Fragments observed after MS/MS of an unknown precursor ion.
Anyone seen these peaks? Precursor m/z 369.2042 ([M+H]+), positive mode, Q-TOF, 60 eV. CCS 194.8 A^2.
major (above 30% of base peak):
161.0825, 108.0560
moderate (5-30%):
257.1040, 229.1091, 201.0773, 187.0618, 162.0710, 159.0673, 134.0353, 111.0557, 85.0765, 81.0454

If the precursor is [M+H]+, then M = 369.2042 - 1.0073 = 368.1969 Da.
53 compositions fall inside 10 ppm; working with C19H24N6O2 (+2.3 ppm; RDBE 11).
Main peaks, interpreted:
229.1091 C12H13N4O+, loss of C7H12N2O
187.0618 C9H7N4O+, loss of C10H18N2O
161.0825 C8H9N4+, loss of C11H16N2O2
159.0673 C8H7N4+, loss of C11H18N2O2
134.0353 C6H4N3O+, loss of C13H21N3O
108.0560 C5H6N3+, loss of C14H19N3O2
81.0454 C4H5N2+, loss of C15H20N4O2
Result: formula C19H24N6O2, SMILES CCCc1noc(CCCC(=O)Nc2ccc3nnc(C4CCC4)n3c2)n1
